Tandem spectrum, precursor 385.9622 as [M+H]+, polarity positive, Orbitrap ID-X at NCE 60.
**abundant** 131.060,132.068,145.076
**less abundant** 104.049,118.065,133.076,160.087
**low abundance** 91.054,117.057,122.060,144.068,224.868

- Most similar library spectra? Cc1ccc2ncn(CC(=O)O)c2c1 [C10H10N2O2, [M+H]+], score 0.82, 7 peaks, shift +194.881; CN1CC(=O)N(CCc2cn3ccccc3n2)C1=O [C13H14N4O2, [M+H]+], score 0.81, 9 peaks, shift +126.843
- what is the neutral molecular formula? C13H12BrN3O2S2
- Main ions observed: 160.087 C9H10N3+, 145.076 C9H9N2+, 133.076 C8H9N2+, 132.068 C8H8N2+, 131.060 C8H7N2+
- Can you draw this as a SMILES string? c1ccnc2[nH]cc(CCNS(=O)(=O)c3ccc(Br)s3)c12
- Name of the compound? 5-BROMO-N-(2-{1H-PYRROLO[2,3-B]PYRIDIN-3-YL}ETHYL)THIOPHENE-2-SULFONAMIDE
